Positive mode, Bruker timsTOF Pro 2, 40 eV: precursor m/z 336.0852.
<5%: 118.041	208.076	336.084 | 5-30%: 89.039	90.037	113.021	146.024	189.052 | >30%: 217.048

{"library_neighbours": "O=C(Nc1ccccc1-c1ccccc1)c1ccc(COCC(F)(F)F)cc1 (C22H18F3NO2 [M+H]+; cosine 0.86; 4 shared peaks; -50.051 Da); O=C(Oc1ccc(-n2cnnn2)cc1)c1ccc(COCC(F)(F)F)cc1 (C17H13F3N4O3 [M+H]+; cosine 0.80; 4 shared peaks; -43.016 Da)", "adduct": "[M+H-NH3]+", "formula": "C17H15F3N2O3", "fragments": "217.048 C10H8F3O2+; 189.052 C9H8F3O+; 146.024 C8H4NO2+; 113.021 C3H4F3O+; 89.039 C7H5+", "groups": "amide, benzene ring, trifluoromethyl", "smiles": "NC(=O)c1ccccc1NC(=O)c1ccc(COCC(F)(F)F)cc1"}
